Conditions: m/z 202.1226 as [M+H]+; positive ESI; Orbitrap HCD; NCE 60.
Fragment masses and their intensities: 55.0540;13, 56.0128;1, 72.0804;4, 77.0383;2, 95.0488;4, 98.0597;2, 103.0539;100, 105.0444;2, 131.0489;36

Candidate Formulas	C13H15NO (-0.2 ppm)
Formula	C13H15NO
Class	Phenylpropanoids and polyketides / Cinnamic acids and derivatives
Smiles	O=C(C=Cc1ccccc1)N1CCCC1
Name	1-Cinnamoylpyrrolidine
